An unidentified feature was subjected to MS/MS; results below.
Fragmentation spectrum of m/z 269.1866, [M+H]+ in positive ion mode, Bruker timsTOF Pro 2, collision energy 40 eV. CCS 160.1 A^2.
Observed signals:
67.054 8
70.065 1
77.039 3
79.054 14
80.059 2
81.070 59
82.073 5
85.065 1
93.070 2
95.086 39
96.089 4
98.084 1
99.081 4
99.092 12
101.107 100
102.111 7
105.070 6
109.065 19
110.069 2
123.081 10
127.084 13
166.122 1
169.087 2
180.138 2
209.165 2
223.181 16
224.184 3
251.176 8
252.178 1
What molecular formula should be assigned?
C14H24N2O3
Structure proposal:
CN1CCN(C(=O)CC2(CC(=O)O)CCCC2)CC1
